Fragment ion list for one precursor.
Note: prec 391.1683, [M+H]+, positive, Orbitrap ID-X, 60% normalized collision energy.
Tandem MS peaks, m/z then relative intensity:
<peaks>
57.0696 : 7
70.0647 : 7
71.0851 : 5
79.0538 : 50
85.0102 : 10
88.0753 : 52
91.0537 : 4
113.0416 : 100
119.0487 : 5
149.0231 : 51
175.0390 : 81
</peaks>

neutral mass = 390.1613
diagnostic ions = 57.0696 = butyl cation
formula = C20H26N2O4S
smiles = COc1cccc2cc(C(=O)NCC3(N4CCOCC4)CCSCC3)oc12
